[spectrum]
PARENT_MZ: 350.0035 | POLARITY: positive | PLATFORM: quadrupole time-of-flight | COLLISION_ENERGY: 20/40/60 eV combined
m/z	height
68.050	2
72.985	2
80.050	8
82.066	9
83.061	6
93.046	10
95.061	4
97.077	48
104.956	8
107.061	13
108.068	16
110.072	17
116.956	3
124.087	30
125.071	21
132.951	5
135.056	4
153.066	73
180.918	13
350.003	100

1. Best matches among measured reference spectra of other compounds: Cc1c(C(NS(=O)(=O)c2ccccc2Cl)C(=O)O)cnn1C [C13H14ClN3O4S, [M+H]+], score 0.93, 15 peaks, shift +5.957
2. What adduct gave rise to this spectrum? [M+H]+
3. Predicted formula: C11H12ClN3O4S2
4. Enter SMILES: Cc1c(C(NS(=O)(=O)c2ccc(Cl)s2)C(=O)O)cnn1C
5. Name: 2-(5-chlorothiophene-2-sulfonamido)-2-(1,5-dimethyl-1H-pyrazol-4-yl)acetic acid
